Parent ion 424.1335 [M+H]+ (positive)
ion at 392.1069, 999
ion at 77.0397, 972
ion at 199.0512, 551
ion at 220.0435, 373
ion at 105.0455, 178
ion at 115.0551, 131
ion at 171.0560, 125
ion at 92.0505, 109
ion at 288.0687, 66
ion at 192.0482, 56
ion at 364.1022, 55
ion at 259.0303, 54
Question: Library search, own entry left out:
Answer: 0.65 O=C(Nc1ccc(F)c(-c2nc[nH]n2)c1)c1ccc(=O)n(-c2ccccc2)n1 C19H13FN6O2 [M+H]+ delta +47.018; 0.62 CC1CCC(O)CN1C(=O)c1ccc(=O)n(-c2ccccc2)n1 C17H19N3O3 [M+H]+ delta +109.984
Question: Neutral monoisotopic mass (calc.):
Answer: 423.1253
Question: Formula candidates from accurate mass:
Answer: C22H21N3O4S (+2.2 ppm), C14H20ClF2N7O4 (+6.8 ppm), C11H27Cl2N7O4S (+9.4 ppm); 200 CHNOPSFCl formulas within 10 ppm
Question: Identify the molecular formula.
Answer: C22H21N3O4S
Question: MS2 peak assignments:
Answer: 392.1069 C21H18N3O3S+, 199.0512 C11H7N2O2+, 77.0397 C6H5+
Question: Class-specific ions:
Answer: 77.0397 = phenyl
Question: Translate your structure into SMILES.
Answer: COC(=O)c1c(NC(=O)c2ccc(=O)n(-c3ccccc3)n2)sc2c1CCCCC2
Question: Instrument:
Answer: Bruker timsTOF Pro 2
Question: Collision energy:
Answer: 40 eV
Question: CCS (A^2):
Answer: 206.0
